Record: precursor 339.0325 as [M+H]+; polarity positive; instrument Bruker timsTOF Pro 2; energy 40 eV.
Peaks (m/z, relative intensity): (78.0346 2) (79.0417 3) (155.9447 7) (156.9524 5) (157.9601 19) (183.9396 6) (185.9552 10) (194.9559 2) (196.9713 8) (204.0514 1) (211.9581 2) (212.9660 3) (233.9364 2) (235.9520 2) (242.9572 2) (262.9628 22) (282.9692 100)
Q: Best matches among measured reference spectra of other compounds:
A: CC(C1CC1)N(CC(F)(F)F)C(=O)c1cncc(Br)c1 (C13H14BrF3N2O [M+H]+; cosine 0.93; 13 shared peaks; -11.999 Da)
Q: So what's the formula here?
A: C12H14BrF3N2O
Q: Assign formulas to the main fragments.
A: 282.9692 C8H7BrF3N2O+; 262.9628 C8H6BrF2N2O+; 157.9601 C5H5BrN+
Q: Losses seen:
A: C4H8 (butene) to 282.9692
Q: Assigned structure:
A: CC(C)(C)N(CC(F)(F)F)C(=O)c1cncc(Br)c1
